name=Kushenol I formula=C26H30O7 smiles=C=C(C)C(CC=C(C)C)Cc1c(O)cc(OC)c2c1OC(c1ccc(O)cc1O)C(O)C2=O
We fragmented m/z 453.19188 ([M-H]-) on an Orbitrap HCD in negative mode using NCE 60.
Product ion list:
{"ms2": [
  {"MZ": 121.02904, "i": 638, "annotation": "C7H5O2-"},
  {"MZ": 123.04467, "i": 351, "annotation": "C7H7O2-"},
  {"MZ": 124.01610, "i": 290},
  {"MZ": 137.02394, "i": 713, "annotation": "C7H5O3-"},
  {"MZ": 138.03174, "i": 496, "annotation": "C7H6O3-"},
  {"MZ": 139.03958, "i": 397, "annotation": "C7H7O3-"},
  {"MZ": 149.02393, "i": 1000, "annotation": "C8H5O3-"},
  {"MZ": 151.03957, "i": 508, "annotation": "C8H7O3-"}
]}
